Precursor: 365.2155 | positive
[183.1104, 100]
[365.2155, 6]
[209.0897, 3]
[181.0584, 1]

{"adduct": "[M+H]+", "formula": "C16H27F3N4O2", "fragments": "183.1104 C7H14F3N2+", "groups": "amide, tertiary amine, urea, piperidine, trifluoromethyl", "smiles": "CC(=O)N1CCC(CNC(=O)N2CCCN(CC(F)(F)F)CC2)CC1", "instrument": "Orbitrap ID-X", "collision_energy": "NCE 20%"}
